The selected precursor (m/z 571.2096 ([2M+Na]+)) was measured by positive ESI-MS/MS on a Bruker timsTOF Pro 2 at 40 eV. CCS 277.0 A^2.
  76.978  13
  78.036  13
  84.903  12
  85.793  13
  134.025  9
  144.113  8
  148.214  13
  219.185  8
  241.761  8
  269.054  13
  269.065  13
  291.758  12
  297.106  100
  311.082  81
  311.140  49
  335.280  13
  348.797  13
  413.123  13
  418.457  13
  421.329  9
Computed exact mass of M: 274.1100. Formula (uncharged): C10H18N4O3S. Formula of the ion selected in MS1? C20H36N8NaO6S2+. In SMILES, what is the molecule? CCc1nnc(S(=O)(=O)CC(=O)N(CC)CC)[nH]1. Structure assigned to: N,N-diethyl-2-[(5-ethyl-4H-1,2,4-triazol-3-yl)sulfonyl]acetamide.
